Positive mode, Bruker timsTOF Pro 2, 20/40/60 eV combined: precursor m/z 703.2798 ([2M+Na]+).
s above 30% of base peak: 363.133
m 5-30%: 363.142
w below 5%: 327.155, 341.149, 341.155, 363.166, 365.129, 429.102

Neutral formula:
C17H17FN6O
